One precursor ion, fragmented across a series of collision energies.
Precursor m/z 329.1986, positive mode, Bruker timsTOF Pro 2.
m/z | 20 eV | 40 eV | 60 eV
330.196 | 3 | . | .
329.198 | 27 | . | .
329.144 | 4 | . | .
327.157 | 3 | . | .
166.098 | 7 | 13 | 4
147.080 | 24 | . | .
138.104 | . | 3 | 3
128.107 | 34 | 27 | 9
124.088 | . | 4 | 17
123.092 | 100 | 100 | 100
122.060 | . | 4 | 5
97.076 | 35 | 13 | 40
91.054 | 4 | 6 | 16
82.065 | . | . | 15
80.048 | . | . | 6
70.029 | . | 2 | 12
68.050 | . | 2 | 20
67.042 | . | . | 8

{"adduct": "[M+H]+", "fragments": "166.098 C8H12N3O+, 147.080 C10H11O+, 124.088 C6H10N3+, 123.092 C7H11N2+, 97.076 C5H9N2+, 91.054 C7H7+, 70.029 C3H4NO+", "formula": "C18H24N4O2", "smiles": "C=CCOc1ccccc1CNC(=O)NC(C)c1cn(C)nc1C"}
